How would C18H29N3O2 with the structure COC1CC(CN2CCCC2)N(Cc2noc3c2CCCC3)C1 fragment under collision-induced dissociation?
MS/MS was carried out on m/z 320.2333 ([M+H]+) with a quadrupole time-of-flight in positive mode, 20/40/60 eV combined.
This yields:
over 30%: [320.2338 [C18H30N3O2+] 249.1607 [C14H21N2O2+]]
5 to 30%: [177.1034 [C10H13N2O+] 180.1044 [C10H14NO2+] 126.0924 [C7H12NO+]]
up to 5%: [217.1345 [C13H17N2O+] 94.0661 [C6H8N+] 190.1236 [C12H16NO+] 128.1080 [C7H14NO+] 120.0808 [C8H10N+] 165.1031 [C9H13N2O+] 91.0549 [C7H7+] 96.0815 [C6H10N+] 112.0766 [C6H10NO+] 84.0814 [C5H10N+]]
